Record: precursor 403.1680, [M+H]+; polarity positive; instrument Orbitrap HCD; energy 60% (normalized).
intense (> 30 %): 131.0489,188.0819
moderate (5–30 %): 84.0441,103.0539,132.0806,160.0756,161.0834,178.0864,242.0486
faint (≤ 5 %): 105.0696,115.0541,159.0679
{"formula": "C21H26N2O4S", "smiles": "C(CCOc1ccc(CC)cc1)NS(=O)(=O)c1ccc(C2CNC(=O)C2)cc1", "name": "N-[3-(4-ethylphenoxy)propyl]-4-(5-oxopyrrolidin-3-yl)benzenesulfonamide"}
